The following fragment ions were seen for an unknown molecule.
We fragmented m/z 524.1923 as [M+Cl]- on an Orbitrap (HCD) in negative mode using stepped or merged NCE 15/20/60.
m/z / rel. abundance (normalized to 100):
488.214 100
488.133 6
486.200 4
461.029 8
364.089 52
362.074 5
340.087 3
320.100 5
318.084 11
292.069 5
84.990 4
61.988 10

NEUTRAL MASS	489.2239
NEUTRAL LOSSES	ClH (hydrogen chloride) to 488.214
FORMULA	C26H30F3N3O3
RDBE	12
SMILES	CC1CC(n2c(Nc3ccc(OC(F)(F)F)cc3)nc3cc(CCC(=O)O)ccc32)CC(C)(C)C1
